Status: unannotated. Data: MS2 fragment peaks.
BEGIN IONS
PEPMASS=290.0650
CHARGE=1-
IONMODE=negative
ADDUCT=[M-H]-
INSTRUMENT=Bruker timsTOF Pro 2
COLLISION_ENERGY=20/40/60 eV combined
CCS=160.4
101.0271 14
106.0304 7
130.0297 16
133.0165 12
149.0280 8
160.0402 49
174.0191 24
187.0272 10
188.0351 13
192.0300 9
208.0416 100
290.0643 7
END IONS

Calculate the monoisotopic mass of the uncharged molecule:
291.0718
What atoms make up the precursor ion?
C12H11F3NO4-
Q: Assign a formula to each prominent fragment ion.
208.0416 C10H7FNO3-; 192.0300 C9H6NO4-; 188.0351 C10H6NO3-; 187.0272 C10H5NO3-; 174.0191 C9H4NO3-; 160.0402 C9H6NO2-; 130.0297 C8H4NO-; 101.0271 C7H3N-
What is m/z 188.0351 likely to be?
C10H6NO3-
If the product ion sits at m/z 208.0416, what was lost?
C2H4F2O
Assigned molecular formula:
C12H12F3NO4
Sum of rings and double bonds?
6
Which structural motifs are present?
ester; amide; methoxy; benzene ring; trifluoromethyl
Putative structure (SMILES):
COC(=O)c1ccc(NC(C)=O)c(OCC(F)(F)F)c1
